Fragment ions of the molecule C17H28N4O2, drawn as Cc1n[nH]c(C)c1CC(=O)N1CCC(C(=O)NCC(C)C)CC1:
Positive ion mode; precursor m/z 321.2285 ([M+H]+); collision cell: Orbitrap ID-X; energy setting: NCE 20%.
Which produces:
321.2285:100 185.1645:26 112.0752:13 109.0756:6
